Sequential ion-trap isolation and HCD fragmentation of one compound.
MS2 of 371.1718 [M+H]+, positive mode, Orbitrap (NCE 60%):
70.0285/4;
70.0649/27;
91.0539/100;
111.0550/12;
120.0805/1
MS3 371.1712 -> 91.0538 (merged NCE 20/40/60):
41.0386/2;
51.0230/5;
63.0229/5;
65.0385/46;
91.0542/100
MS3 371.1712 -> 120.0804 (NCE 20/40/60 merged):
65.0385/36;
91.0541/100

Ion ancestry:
C19H23N4O4+ -(C12H16N4O4)-> C7H7+
C19H23N4O4+ -(C11H13N3O4)-> C8H10N+
Q: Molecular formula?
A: C19H22N4O4
Q: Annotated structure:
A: n1ccc(OC2CCN(C(=O)CNC(=O)OCc3ccccc3)C2)nc1C
